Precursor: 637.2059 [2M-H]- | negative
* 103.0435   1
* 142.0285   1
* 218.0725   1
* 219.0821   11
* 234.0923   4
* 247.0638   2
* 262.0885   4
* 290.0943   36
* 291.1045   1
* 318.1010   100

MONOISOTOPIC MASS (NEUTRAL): 319.1069. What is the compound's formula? C17H13N5O2. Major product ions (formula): 318.1010 C17H12N5O2-; 234.0923 C16H12NO-. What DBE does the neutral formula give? 14. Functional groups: amide; benzene ring; furan. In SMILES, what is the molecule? Cc1ccc2oc(C(=O)Nc3cccc(-c4nnn[nH]4)c3)cc2c1. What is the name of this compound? 5-methyl-N-[3-(1H-1,2,3,4-tetrazol-5-yl)phenyl]-1-benzofuran-2-carboxamide. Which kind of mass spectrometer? Bruker timsTOF Pro 2. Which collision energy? stepped 20/40/60 eV. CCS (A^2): 261.3.
